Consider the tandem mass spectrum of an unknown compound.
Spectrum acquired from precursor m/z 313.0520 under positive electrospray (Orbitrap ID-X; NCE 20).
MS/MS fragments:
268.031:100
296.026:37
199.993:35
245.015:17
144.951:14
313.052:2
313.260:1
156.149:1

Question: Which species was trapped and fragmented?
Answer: [M+H]+
Question: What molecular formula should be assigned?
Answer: C12H13ClN4O2S
Question: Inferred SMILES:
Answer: CC(Cn1cccn1)(NC(=O)c1cscc1Cl)C(N)=O
Question: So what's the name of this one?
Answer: 2-[(4-chlorothiophen-3-yl)formamido]-2-methyl-3-(1H-pyrazol-1-yl)propanamide
